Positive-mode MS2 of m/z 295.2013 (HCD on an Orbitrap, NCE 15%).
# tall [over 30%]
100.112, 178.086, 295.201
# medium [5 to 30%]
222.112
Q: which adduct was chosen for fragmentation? [M+H]+. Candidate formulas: C16H26N2O3 (-1.1 ppm), C10H27N6O2P (+2.4 ppm), C16H29ClF2 (+4.9 ppm); 8 CHNOPSFCl formulas within 5 ppm. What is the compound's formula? C16H26N2O3. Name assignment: proparacaine. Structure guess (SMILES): CCCOc1ccc(C(=O)OCCN(CC)CC)cc1N.
